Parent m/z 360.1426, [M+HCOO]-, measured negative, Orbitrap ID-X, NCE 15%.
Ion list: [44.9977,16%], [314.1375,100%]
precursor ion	C17H21F3NO4-
formula	C16H20F3NO2
rdbe	6
groups	amide; benzene ring; aryl fluoride
smiles	FC(F)c1ccc(C(=O)NC(C)(C)C2CCOCC2)cc1F
